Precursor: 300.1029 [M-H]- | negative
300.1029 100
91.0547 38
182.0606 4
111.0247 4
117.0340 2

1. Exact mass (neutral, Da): 301.1103
2. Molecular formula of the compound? C20H15NO2
3. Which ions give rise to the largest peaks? 182.0606 C12H8NO-; 91.0547 C7H7-
4. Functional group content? amide; benzene ring; furan
5. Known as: N-Dibenzo[b,d]furan-3-yl-2-phenylacetamide
6. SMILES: O=C(Cc1ccccc1)Nc1ccc2c(c1)oc1ccccc12
7. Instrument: Orbitrap ID-X
8. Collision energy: NCE 20
